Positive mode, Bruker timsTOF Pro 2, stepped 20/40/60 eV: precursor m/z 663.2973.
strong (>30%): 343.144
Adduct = [2M+Na]+
Formula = C17H21FN2O3
